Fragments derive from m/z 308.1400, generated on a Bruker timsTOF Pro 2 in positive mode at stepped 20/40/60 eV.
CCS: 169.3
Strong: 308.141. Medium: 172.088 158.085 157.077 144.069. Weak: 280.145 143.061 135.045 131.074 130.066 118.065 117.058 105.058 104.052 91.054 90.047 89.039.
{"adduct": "[M+H]+", "precursor_ion": "C18H18N3O2+", "diagnostic_ions": "135.045 = methylenedioxybenzyl or methoxybenzoyl", "formula": "C18H17N3O2", "rdbe": "12", "smiles": "c1cn(-c2ccc(CNCc3ccc4c(c3)OCO4)cc2)cn1"}
